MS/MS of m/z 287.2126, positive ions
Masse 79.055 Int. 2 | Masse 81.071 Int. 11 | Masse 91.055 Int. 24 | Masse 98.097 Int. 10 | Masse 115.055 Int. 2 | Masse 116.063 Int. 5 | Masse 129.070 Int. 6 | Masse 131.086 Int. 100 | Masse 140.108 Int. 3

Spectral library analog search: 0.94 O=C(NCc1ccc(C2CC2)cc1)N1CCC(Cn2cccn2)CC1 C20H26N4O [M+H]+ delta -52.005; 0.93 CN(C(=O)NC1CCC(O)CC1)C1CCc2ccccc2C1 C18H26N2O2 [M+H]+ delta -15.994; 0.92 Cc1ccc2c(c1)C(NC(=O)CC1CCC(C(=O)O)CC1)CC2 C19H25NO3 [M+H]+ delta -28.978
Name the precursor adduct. [M+H]+
Candidate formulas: C18H26N2O (+2.8 ppm), C17H31ClO (-3.6 ppm), C15H30N2OS (-8.9 ppm); 8 CHNOPSFCl formulas within 10 ppm
Assigned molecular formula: C18H26N2O
Do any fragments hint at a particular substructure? 91.055 = benzyl/tropylium
Sum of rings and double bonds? 7
Predicted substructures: amide, secondary amine, benzene ring
Structure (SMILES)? CC(=O)NC1CCC(NCC2CCc3ccccc32)CC1
Instrument: Bruker timsTOF Pro 2
Which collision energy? 40 eV
CCS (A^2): 169.6
